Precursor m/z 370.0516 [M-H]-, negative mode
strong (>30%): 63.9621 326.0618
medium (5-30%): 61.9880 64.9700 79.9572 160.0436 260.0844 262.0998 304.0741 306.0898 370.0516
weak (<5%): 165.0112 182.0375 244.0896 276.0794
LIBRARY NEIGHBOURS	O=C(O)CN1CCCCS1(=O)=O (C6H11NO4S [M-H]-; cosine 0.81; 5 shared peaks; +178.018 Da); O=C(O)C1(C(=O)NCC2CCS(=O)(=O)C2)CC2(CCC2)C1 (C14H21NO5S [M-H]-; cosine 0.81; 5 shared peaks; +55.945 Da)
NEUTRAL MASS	371.0594
FORMULA	C16H18ClNO5S
NEUTRAL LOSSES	CO2 (carbon dioxide) to 326.0618; O2S (sulfur dioxide) to 306.0898
SMILES	N1(C(=O)CCc2ccccc2Cl)CC2(C1)C(C(=O)O)CCS2(=O)=O
INSTRUMENT	Orbitrap ID-X
COLLISION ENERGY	NCE 20/30/60 merged
